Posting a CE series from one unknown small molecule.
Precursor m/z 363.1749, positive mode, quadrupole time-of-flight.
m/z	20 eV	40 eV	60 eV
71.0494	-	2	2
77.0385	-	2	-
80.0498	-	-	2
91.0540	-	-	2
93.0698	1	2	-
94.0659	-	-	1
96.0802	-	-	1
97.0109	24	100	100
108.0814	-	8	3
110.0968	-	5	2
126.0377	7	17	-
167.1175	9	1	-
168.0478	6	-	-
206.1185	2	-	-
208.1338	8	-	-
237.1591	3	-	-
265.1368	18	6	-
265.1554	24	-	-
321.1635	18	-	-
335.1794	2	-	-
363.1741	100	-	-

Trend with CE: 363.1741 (C19H27N2O3S+) dominant early, 97.0109 (C5H5S+) dominant late.
Adduct: [M+H]+
Fragments: 321.1635 C17H25N2O2S+; 265.1554 C14H21N2O3+; 265.1368 C14H21N2OS+; 126.0377 C6H8NS+; 97.0109 C5H5S+
Formula: C19H26N2O3S
Smiles: CC(=O)N(Cc1ccsc1)C1CC12CCN(C(=O)C1CCCO1)CC2
